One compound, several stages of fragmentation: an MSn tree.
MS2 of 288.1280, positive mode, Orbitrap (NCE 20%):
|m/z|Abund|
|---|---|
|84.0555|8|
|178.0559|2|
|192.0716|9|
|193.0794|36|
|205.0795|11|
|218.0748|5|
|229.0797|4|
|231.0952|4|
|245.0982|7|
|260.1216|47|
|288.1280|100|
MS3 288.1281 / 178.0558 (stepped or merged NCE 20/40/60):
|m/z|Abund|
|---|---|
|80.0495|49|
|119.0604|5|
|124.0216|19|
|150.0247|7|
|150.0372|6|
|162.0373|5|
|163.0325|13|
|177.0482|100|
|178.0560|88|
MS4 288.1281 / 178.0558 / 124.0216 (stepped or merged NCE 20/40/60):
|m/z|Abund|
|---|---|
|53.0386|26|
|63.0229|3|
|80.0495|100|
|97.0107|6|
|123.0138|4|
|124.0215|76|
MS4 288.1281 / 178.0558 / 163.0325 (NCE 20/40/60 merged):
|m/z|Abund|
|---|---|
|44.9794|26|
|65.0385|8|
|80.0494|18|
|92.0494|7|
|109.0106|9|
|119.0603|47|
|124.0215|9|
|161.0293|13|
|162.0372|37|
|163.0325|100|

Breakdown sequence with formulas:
C14H18N5S+, minus C5H8N3 gives C9H10N2S+, minus CH3 gives C8H7N2S+
Precursor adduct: [M+H]+
Write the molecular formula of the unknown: C14H17N5S
What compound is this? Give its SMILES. CC(C)c1nc2ccc(NCc3cnnn3C)cc2s1
